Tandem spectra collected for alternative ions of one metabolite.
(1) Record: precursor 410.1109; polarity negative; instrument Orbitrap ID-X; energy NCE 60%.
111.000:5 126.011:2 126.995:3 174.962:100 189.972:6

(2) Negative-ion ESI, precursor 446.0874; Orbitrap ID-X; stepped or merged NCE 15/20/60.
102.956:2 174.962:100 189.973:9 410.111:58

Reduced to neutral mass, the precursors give 411.1182 from 410.1109 as [M-H]-, 411.1180 from 446.0874 as [M+Cl]-.
State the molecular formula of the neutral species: C19H23ClFN3O2S
Connectivity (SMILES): CN1CCN(C(CNS(=O)(=O)c2ccc(Cl)cc2)c2ccc(F)cc2)CC1
